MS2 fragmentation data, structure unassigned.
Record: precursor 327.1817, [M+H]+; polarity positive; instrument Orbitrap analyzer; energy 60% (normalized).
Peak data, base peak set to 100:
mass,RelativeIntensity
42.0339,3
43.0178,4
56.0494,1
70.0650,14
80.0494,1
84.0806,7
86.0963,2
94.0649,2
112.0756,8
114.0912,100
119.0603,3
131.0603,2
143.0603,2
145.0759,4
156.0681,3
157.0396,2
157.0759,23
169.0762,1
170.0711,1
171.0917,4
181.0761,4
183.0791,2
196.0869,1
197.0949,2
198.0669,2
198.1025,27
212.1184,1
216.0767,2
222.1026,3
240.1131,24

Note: [M+H]+ assumed; M = 327.1817 - 1.0073 = 326.1744 Da.
5 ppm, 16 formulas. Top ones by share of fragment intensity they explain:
C9H24FN8O2P +0.1 ppm, 92%
C10H24ClFN8O -0.4 ppm, 65%
C18H22N4O2 +0.5 ppm, 99%
C15H23FN4O3 -3.1 ppm, 60%
C13H22F4N4O +4.4 ppm, 67%
Best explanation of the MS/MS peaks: C18H22N4O2 (+0.5 ppm, RDBE 10).
Here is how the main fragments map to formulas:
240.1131 C14H14N3O+, loss of morpholine (C4H9NO)
198.1025 C12H12N3+, loss of C6H11NO2
181.0761 C12H9N2+, loss of C6H14N2O2
114.0912 C6H12NO+, loss of C12H11N3O
112.0756 C6H10NO+, loss of C12H13N3O
84.0806 C5H10N+, loss of C13H13N3O2
70.0650 C4H8N+, loss of C14H15N3O2
43.0178 C2H3O+, loss of C16H20N4O
42.0339 C2H4N+, loss of C16H19N3O2
Substructures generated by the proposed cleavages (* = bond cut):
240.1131 *CCn1c2ccccc2n2nc(C)c(C(C)=O)c12
198.1025 *CCn1c2ccccc2n2nc(C)c(*)c12
114.0912 *CCN1CCOCC1
112.0756 *CCN1CCOCC1
We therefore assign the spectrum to c12c(C(C)=O)c(C)nn1c1ccccc1n2CCN1CCOCC1, a compound of formula C18H22N4O2.
